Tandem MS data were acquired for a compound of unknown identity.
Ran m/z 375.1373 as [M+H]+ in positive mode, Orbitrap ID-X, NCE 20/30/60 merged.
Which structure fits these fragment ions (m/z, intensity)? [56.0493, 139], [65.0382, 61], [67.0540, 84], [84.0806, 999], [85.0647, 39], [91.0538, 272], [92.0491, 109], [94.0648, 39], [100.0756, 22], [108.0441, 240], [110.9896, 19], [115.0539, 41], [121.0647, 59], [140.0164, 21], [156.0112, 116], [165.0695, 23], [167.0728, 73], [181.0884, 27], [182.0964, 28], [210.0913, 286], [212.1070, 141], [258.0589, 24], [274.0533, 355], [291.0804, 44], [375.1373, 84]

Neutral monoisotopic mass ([M+H]+): 375.1373 - 1.0073 = 374.1300 Da
formula_candidates=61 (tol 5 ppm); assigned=C19H22N2O4S; error=0.0 ppm; rdbe=10
Interpreting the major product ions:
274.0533 C14H12NO3S+, loss of C5H11NO
212.1070 C14H14NO+, loss of C5H9NO3S
210.0913 C14H12NO+, loss of C5H11NO3S
156.0112 C6H6NO2S+, loss of C13H17NO2
91.0538 C7H7+, loss of C12H16N2O4S; benzyl/tropylium
84.0806 C5H10N+, loss of C14H13NO4S
56.0493 C3H6N+, loss of C16H17NO4S
Possible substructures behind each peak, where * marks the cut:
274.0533 *S(=O)(=O)c1ccc(NC(=O)Cc2ccccc2)cc1
212.1070 *c1ccc(NC(=O)Cc2ccccc2)cc1
210.0913 *c1ccc(NC(=O)Cc2ccccc2)cc1
91.0538 *Cc1ccccc1
Result: 2-phenyl-N-(4-{[(tetrahydro-2-furanylmethyl)amino]sulfonyl}phenyl)acetamide | C19H22N2O4S | O=C(Cc1ccccc1)Nc1ccc(S(=O)(=O)NCC2CCCO2)cc1
